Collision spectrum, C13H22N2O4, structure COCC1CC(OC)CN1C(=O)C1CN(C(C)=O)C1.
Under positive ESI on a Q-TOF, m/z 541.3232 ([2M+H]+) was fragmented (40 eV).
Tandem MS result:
m_z <- c(88.038, 97.067, 144.101, 158.118, 168.105, 169.102, 200.128, 230.138, 239.141, 271.163)
rel <- c(3, 4, 4, 100, 15, 3, 42, 2, 4, 72)
annotation <- c(NA, NA, "C7H14NO2+", "C8H16NO2+", NA, NA, "C10H18NO3+", NA, "C12H19N2O3+", "C13H23N2O4+")
